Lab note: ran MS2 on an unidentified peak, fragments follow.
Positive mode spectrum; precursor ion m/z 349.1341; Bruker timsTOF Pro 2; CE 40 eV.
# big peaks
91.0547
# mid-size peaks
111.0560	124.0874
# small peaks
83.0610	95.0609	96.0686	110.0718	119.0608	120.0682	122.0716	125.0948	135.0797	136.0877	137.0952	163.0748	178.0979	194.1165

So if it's [M+H]+, the molecule itself is 349.1341 - 1.0073 = 348.1268 Da.
85 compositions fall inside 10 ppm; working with C16H20N4O3S (+3.5 ppm; RDBE 9).
Reading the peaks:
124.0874 C6H10N3+, loss of C10H11NO3S
111.0560 C5H7N2O+, loss of C11H14N2O2S
91.0547 C7H7+, loss of C9H14N4O3S; benzyl/tropylium
83.0610 C4H7N2+, loss of C12H14N2O3S
Each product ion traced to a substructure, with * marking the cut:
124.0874 *C(c1ccnn1C)N(*)C
111.0560 *NC1CC(=O)N(C)C1*
91.0547 *Cc1ccccc1
83.0610 *c1ccnn1C
Hence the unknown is CN1C(=O)CC(NS(=O)(=O)Cc2ccccc2)C1c1ccnn1C, corresponding to C16H20N4O3S.
A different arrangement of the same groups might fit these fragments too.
